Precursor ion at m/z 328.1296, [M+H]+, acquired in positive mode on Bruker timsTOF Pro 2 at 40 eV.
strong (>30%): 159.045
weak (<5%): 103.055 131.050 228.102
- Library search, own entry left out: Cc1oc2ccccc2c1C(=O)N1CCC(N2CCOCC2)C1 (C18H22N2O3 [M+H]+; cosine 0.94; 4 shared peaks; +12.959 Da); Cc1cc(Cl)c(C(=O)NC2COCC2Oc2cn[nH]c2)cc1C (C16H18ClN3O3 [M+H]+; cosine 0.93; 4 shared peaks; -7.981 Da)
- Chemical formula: C17H17N3O4
- Fragment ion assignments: 228.102 C14H14NO2+; 159.045 C10H7O2+; 103.055 C8H7+
- In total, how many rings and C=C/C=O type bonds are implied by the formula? 11
- Structure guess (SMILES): Cc1oc2ccccc2c1C(=O)NC1COCC1Oc1cn[nH]c1
